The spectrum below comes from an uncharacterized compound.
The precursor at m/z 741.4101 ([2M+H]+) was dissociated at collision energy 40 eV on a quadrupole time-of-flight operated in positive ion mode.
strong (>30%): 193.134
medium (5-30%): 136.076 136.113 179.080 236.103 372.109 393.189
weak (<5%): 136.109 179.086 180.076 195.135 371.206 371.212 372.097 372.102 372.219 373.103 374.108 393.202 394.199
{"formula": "C20H26N4O3", "smiles": "CCOc1ncccc1CNC(=O)NCC(=O)Nc1c(C)cc(C)cc1C"}
